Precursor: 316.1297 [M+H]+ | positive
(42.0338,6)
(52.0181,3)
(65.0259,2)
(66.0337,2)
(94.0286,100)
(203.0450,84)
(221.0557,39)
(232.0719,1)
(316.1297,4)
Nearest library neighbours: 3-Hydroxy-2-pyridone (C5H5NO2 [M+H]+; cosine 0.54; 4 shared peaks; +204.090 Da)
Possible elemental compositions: C16H17N3O4 (+1.6 ppm), C12H24F2NO2PS (-2.9 ppm), C11H18ClN7O2 (+4.4 ppm); 21 CHNOPSFCl formulas within 5 ppm
Assigned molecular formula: C16H17N3O4
What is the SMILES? Cc1nc(-c2ccco2)[nH]c(=O)c1C(=O)N1CCC2CC2(O)C1
MS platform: Orbitrap ID-X, MSn scans merged into one pseudo-MS2
Collision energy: stepped or merged NCE 15/20/40/60
